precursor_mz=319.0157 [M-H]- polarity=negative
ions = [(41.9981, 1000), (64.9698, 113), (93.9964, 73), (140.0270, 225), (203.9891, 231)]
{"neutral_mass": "320.0234", "formula": "C11H13ClN2O5S", "precursor_ion": "C11H12ClN2O5S-", "fragments": "203.9891 C7H7ClNO2S-, 64.9698 HO2S-, 41.9981 CNO-", "rdbe": "6", "smiles": "c1(S(=O)(=O)N(C)CCC(=O)O)cc(Cl)cc(C(N)=O)c1", "instrument": "Orbitrap ID-X", "collision_energy": "60% (normalized)"}
